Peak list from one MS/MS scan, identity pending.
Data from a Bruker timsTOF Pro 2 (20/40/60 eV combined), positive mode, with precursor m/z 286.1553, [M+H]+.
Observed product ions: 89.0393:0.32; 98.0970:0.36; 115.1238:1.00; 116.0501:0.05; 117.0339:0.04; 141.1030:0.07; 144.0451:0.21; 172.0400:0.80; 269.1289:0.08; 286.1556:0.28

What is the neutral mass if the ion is [M+H]+? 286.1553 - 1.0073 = 285.1480 Da.
Mass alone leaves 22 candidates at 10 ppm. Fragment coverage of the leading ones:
C8H21ClFN7O 0.0 ppm, 83%
C7H21FN7O2P +0.7 ppm, 89%
C16H19N3O2 +1.0 ppm, 100%
C9H19N9S -1.4 ppm, 86%
C8H23N5O4S +3.3 ppm, 76%
Fragment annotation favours C16H19N3O2, with a +1.0 ppm error and RDBE of 9.
Going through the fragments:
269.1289 C16H17N2O2+, loss of ammonia (H3N)
172.0400 C10H6NO2+, loss of C6H14N2
144.0451 C9H6NO+, loss of C7H14N2O
141.1030 C7H13N2O+, loss of C9H7NO
116.0501 C8H6N+, loss of C8H14N2O2
115.1238 C6H15N2+, loss of C10H5NO2
98.0970 C6H12N+, loss of C10H8N2O2
The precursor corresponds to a C16H19N3O2 species with structure NCC1CCCN(C(=O)c2c[nH]c(=O)c3ccccc23)C1.
